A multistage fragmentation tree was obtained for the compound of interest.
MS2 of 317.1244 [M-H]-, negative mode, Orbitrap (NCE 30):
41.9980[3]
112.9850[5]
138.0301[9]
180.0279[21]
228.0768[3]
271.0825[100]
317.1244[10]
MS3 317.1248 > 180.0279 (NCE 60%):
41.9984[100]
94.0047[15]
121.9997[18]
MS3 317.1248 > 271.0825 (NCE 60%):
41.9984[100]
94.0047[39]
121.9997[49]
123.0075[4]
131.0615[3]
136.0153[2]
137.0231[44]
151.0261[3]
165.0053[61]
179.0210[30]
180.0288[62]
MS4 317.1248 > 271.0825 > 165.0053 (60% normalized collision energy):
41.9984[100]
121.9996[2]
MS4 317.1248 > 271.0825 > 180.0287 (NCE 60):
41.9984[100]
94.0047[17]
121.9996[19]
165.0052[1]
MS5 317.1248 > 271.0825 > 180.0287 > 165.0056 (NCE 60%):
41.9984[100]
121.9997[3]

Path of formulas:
C15H17N4O4- -(C9H13O)-> C6H4N4O3-
C15H17N4O4- -(C2H6O)-> C13H11N4O3- -(C7H7)-> C6H4N4O3- -(CH3)-> C5HN4O3-
Formula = C15H18N4O4
Smiles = CCOC(=O)N(C)c1c(N)n(Cc2ccccc2)c(=O)[nH]c1=O
